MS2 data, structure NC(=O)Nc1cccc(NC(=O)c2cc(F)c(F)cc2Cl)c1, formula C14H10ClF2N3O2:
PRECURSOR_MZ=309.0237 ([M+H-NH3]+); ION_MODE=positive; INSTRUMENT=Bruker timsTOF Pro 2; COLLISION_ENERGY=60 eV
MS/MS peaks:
m/z = 174.9773; height = 100 | m/z = 146.9827; height = 58 | m/z = 98.9825; height = 41 | m/z = 112.0143; height = 38 | m/z = 174.9877; height = 31 | m/z = 96.0088; height = 25 | m/z = 112.0107; height = 14 | m/z = 174.9805; height = 13 | m/z = 177.9801; height = 11 | m/z = 96.9841; height = 9
Ion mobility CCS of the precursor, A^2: 164.2
